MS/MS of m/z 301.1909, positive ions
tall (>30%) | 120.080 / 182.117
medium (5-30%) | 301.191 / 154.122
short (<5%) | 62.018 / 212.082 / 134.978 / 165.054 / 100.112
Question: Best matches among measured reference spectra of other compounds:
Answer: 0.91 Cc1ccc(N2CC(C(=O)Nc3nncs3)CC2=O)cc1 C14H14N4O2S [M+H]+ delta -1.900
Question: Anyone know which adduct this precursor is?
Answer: [M+H]+
Question: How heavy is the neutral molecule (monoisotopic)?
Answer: 300.1838
Question: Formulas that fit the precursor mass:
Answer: C18H24N2O2 (-0.5 ppm), C9H26FN6O2P (-0.9 ppm), C13H27F3N2S (-3.6 ppm); 11 CHNOPSFCl formulas within 5 ppm
Question: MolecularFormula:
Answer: C18H24N2O2
Question: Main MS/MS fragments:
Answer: 182.117 C10H16NO2+; 154.122 C9H16NO+; 120.080 C8H10N+
Question: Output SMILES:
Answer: Cc1ccccc1N1CC(C(=O)N2CCCCCC2)CC1=O
Question: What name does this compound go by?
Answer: 4-(azepan-1-ylcarbonyl)-1-(2-methylphenyl)pyrrolidin-2-one
Question: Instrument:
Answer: Orbitrap ID-X
Question: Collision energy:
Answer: NCE 30
